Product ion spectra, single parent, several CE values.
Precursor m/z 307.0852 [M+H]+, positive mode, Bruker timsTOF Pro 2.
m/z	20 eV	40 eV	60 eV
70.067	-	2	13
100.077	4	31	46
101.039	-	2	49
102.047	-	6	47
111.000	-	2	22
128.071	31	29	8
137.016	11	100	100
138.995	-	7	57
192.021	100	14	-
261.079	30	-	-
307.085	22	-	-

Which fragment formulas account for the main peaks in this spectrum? 261.079 C14H14ClN2O+, 192.021 C10H7ClNO+, 128.071 C6H10NO2+, 111.000 C6H4Cl+, 100.077 C5H10NO+, 70.067 C4H8N+. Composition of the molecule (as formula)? C15H15ClN2O3. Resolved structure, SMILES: O=C(O)C1CCCN1Cc1ncc(-c2ccccc2Cl)o1.
